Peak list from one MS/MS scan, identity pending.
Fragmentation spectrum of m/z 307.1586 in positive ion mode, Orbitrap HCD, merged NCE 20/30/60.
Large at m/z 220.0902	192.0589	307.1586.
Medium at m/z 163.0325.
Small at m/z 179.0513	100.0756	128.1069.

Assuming [M+H]+, subtracting the adduct gives 307.1586 - 1.0073 = 306.1513 Da for the neutral.
Note: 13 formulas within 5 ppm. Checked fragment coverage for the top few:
C15H22N4OS -0.4 ppm, 100%
C9H21F3N4O4 -0.5 ppm, 96%
C14H24ClFN2O2 +0.9 ppm, 100%
C13H24FN2O3P +1.5 ppm, 100%
Coverage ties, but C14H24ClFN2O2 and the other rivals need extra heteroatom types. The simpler C15H22N4OS is right (-0.4 ppm; RDBE 7).
Proposed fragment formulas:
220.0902 C11H14N3S+, loss of morpholine (C4H9NO)
192.0589 C9H10N3S+, loss of C6H13NO
179.0513 C8H9N3S+, loss of C7H14NO
163.0325 C8H7N2S+, loss of C7H16N2O
Structural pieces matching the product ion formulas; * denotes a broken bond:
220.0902 *CCCNc1ncnc2sc(C)c(C)c12
192.0589 *CNc1ncnc2sc(C)c(C)c12
179.0513 *Nc1ncnc2sc(C)c(C)c12
163.0325 *c1ncnc2sc(C)c(C)c12
Answer: C15H22N4OS, Cc1sc2ncnc(NCCCN3CCOCC3)c2c1C
